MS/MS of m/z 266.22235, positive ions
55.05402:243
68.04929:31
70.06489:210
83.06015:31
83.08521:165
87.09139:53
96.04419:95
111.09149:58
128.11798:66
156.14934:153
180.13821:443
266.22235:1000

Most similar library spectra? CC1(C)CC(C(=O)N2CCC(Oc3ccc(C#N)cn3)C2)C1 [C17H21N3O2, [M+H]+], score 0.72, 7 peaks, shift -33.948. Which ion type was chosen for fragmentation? [M+H]+. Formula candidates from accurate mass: C15H27N3O (-1.3 ppm), C8H24FN9 (+4.5 ppm). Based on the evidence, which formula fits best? C15H27N3O. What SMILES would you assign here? O=C(CC1CCCC1)N1CCC(N2CCNCC2)C1. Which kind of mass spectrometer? Orbitrap ID-X, MSn scans merged into one pseudo-MS2. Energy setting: NCE 15/20/40/45/60 merged.
